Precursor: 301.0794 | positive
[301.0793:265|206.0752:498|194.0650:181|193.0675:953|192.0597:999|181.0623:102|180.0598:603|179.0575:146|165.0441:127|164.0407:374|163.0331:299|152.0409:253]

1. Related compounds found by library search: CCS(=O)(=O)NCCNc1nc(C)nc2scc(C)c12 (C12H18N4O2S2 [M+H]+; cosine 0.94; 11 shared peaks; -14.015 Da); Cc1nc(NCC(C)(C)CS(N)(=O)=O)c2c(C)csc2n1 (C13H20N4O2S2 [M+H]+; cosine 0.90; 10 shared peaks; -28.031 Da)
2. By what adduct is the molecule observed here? [M+H]+
3. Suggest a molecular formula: C11H16N4O2S2
4. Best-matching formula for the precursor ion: C11H17N4O2S2+
5. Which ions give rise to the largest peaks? 206.0752 C10H12N3S+, 192.0597 C9H10N3S+, 180.0598 C8H10N3S+, 164.0407 C8H8N2S+, 163.0331 C8H7N2S+
6. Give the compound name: N-[2-({2,5-dimethylthieno[2,3-d]pyrimidin-4-yl}amino)ethyl]methanesulfonamide
7. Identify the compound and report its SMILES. Cc1nc(NCCNS(C)(=O)=O)c2c(C)csc2n1
8. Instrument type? Bruker timsTOF Pro 2
9. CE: 40 eV
10. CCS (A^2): 161.3
